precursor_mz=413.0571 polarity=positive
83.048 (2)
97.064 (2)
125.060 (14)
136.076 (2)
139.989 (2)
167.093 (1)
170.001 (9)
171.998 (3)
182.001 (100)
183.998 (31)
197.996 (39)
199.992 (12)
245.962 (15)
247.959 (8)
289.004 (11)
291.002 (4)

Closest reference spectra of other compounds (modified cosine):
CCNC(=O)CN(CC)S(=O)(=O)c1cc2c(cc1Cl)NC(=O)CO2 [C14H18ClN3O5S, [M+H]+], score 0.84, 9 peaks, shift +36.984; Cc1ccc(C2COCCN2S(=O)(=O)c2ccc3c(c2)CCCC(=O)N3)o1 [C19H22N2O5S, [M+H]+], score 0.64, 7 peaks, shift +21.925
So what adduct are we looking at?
[M+H]+
Neutral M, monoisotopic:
412.0496
Candidate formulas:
C17H17ClN2O6S (+0.6 ppm), C17H13N6O3PS (-2.2 ppm), C26H8F4O (-3.2 ppm), C16H6F2N8O4 (+4.4 ppm), C13H19Cl2N4O5P (+6.8 ppm); 284 CHNOPSFCl formulas within 10 ppm
What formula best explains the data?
C17H17ClN2O6S
What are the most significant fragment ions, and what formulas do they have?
289.004 C10H10ClN2O4S+, 245.962 C8H5ClNO4S+, 182.001 C8H5ClNO2+, 170.001 C7H5ClNO2+, 125.060 C7H9O2+
Can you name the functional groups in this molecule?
lactam, sulfonamide, benzene ring, morpholine, furan, aryl chloride
Structural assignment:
Cc1ccc(C2COCCN2S(=O)(=O)c2cc3c(cc2Cl)NC(=O)CO3)o1
Which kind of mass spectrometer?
Bruker timsTOF Pro 2
Energy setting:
40 eV
CCS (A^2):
194.0
